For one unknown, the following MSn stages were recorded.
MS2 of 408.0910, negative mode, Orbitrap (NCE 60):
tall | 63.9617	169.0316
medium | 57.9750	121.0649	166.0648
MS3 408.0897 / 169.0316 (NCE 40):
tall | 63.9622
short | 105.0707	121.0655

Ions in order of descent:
C22H18NO5S-, minus C14H9NO3 gives C8H9O2S-
adduct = [M-H]-
formula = C22H19NO5S
smiles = CCc1ccc(S(=O)(=O)Nc2cc3c(C(=O)O)c(C)oc3c3ccccc23)cc1
